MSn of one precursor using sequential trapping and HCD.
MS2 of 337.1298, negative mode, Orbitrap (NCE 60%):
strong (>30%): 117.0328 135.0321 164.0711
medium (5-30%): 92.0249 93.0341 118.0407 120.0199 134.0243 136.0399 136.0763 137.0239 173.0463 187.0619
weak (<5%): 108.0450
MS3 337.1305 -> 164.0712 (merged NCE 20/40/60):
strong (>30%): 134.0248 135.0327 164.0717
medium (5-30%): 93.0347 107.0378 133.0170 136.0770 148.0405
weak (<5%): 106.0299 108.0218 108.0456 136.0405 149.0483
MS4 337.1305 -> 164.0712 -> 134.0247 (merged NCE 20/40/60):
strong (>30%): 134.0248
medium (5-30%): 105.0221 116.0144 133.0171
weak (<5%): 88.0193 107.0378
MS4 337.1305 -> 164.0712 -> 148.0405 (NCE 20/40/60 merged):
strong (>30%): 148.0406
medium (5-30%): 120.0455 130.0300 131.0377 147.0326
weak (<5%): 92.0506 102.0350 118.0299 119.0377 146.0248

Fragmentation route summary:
C18H17N4O3- -(C9H7N3O)-> C9H10NO2- -(C2H6)-> C7H4NO2-
C18H17N4O3- -(C9H7N3O)-> C9H10NO2- -(CH4)-> C8H6NO2-
In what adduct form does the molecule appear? [M-H]-. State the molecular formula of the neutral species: C18H18N4O3. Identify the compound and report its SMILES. CCN(Cc1ccc2c(c1)OCCO2)C(=O)c1cnc2nc[nH]c2c1.
